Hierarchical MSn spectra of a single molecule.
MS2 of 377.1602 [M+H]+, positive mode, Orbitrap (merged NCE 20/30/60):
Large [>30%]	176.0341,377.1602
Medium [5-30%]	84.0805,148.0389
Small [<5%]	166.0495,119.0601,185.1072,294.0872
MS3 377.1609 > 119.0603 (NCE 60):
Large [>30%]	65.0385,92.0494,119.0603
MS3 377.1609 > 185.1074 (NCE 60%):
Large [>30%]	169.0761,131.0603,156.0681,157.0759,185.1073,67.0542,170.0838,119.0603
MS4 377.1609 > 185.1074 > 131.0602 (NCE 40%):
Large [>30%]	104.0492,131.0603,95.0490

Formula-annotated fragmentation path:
C21H21N4O3+ -(C14H14N2O3)-> C7H7N2+
C21H21N4O3+ -(C9H8N2O3)-> C12H13N2+ -(C4H6)-> C8H7N2+
Elemental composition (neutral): C21H20N4O3
Candidate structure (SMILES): O=C1COc2ccc(C(=O)N3CCCCC3c3nc4ccccc4[nH]3)cc2N1
Name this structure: [2-(1H-benzimidazol-2-yl)piperidin-1-yl](3-hydroxy-2H-1,4-benzoxazin-6-yl)methanone
